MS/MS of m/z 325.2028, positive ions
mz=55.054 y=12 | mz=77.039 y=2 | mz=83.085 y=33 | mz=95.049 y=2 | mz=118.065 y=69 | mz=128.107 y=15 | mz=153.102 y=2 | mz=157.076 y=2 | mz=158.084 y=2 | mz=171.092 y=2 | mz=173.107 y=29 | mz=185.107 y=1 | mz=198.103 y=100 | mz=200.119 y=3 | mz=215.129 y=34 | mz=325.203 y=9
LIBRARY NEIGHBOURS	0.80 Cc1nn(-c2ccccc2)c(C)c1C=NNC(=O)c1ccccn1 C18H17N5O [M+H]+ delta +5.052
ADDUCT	[M+H]+
NEUTRAL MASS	324.1950
CANDIDATE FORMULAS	C11H26ClFN8 (+0.7 ppm), C19H24N4O (+1.6 ppm), C9H25FN10S (-4.1 ppm); 12 CHNOPSFCl formulas within 5 ppm
FORMULA	C19H24N4O
GROUPS	amide, benzene ring, pyrazole
NAME	N'-[(3,5-dimethyl-1-phenyl-1H-pyrazol-4-yl)methylene]cyclohexanecarbohydrazide
SMILES	Cc1nn(-c2ccccc2)c(C)c1C=NNC(=O)C1CCCCC1
INSTRUMENT	Orbitrap ID-X
COLLISION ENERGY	NCE 45%
